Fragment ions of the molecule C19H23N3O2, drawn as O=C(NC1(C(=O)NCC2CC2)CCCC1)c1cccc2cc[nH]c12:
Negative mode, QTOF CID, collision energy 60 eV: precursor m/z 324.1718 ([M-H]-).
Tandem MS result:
{"mass": [141.046, 116.050, 114.035, 128.072, 159.057],
 "i": [1.00, 0.76, 0.17, 0.15, 0.06]}
CCS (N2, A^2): 179.9
